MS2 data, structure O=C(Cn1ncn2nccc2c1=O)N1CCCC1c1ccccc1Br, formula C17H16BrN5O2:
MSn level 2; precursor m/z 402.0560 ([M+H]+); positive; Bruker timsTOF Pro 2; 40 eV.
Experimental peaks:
+++ [>30%]: 149.0467 [C6H5N4O+] | ++ [5-30%]: 95.0244, 130.0790 [C10H10+], 226.0237 [C10H13BrN+] | + [<5%]: 129.0701 [C10H9+], 177.0408 [C7H5N4O2+], 208.9940
Ion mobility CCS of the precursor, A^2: 178.4
